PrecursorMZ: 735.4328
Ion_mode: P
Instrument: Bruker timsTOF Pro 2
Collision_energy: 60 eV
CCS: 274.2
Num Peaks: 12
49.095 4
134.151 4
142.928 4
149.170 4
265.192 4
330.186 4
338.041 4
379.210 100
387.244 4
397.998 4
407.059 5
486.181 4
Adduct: [2M+Na]+
Neutral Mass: 356.2212
Formula: C20H28N4O2
Fragments: 379.210 C20H28N4NaO2+
Smiles: Cc1cccc(N2CCN(Cc3nnc(C4CCCOC4)o3)CC2)c1C
